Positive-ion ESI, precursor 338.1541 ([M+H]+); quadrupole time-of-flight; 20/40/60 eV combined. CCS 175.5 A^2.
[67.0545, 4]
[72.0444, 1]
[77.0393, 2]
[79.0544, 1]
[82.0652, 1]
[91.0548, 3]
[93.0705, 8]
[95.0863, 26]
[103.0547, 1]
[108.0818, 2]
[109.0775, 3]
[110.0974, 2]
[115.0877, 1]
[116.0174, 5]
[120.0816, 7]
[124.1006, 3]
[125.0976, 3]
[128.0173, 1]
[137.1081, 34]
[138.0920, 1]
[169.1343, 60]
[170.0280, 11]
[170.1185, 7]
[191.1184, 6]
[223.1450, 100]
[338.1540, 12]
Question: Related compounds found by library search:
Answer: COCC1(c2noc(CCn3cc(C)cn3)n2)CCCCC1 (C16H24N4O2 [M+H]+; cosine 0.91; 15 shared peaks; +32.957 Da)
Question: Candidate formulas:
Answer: C16H23N3O3S (+2.4 ppm), C13H22ClF2N5O (-3.8 ppm), C18H24ClNO3 (+7.0 ppm), C17H24NO4P (+7.5 ppm); 47 CHNOPSFCl formulas within 10 ppm
Question: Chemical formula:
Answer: C16H23N3O3S
Question: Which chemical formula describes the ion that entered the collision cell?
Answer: C16H24N3O3S+
Question: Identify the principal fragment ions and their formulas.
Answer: 223.1450 C12H19N2O2+, 169.1343 C9H17N2O+, 137.1081 C8H13N2+, 95.0863 C7H11+, 93.0705 C7H9+
Question: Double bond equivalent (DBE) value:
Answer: 7
Question: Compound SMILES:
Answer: COCC1(c2noc(CCn3c(C)csc3=O)n2)CCCCC1
